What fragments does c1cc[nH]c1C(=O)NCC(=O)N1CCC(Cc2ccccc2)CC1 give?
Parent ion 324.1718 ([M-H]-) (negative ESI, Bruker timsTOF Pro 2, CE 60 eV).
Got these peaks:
mz: [66.0350,78.0360,91.0305,91.0549,93.0222,94.0301,104.0382,105.0467,117.0720,121.0396]
intensity: [40,27,22,15,3,13,25,100,15,41]
ann: ["C4H4N-","C5H4N-","C5H3N2-","C7H7-","C5H3NO-","C5H4NO-","C6H4N2-","C6H5N2-","C9H9-",null]
CCS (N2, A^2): 176.5
